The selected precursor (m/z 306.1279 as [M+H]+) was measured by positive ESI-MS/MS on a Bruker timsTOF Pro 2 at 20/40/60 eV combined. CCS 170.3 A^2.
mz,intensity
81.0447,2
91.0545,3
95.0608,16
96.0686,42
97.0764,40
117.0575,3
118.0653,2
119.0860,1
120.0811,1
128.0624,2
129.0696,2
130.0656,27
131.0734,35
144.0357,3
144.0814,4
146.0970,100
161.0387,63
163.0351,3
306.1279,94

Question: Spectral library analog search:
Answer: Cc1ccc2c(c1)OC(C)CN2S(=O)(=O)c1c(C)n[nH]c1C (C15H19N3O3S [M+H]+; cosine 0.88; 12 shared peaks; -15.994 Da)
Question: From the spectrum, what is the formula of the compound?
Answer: C15H19N3O2S
Question: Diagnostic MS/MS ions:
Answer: 91.0545 = benzyl/tropylium
Question: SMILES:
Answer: Cc1ccc2c(c1)CCCN2S(=O)(=O)c1c(C)n[nH]c1C
